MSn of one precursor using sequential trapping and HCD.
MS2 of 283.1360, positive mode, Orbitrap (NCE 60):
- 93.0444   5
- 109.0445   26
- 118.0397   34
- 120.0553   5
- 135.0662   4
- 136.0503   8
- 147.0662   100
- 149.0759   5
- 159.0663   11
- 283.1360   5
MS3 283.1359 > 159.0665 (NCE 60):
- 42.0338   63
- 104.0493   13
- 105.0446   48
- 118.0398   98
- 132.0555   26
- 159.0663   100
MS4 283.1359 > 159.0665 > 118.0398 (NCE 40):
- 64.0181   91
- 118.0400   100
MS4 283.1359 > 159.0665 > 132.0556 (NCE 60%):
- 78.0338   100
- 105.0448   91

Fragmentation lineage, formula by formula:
C16H16FN4+ -(C8H9F)-> C8H7N4+ -(C2H3N)-> C6H4N3+
C16H16FN4+ -(C8H9F)-> C8H7N4+ -(CHN)-> C7H6N3+
{"adduct": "[M+H]+", "formula": "C16H15FN4", "smiles": "c1ccc(F)c(C2CCN(c3ncnc4[nH]ccc34)C2)c1"}
